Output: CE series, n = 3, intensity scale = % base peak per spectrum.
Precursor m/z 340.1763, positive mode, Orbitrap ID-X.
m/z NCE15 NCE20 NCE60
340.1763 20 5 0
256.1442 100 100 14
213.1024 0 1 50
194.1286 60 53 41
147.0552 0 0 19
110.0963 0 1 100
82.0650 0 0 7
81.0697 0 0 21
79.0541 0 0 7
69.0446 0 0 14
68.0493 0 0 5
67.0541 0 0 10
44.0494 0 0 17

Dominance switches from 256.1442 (C15H18N3O+) to 110.0963 (C7H12N+) across the collision energy range.
Identify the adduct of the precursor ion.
[M+H]+
Identify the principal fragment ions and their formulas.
256.1442 C15H18N3O+; 213.1024 C13H13N2O+; 194.1286 C10H16N3O+; 147.0552 C8H7N2O+; 110.0963 C7H12N+; 81.0697 C6H9+; 69.0446 C3H5N2+; 67.0541 C5H7+
Suggest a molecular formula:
C18H21N5O2
What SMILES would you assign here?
Cc1noc(CN2CCC(Cn3cnc4ccccc4c3=O)CC2)n1
